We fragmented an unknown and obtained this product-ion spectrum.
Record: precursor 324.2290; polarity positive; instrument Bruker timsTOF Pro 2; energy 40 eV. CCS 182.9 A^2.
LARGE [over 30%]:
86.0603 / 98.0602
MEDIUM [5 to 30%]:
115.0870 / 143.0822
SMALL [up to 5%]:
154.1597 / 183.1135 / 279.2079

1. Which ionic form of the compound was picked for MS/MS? [M+H]+
2. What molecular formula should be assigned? C17H29N3O3
3. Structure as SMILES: CC1CCC(N(C(=O)CN2CCOCC2C(N)=O)C2CC2)CC1
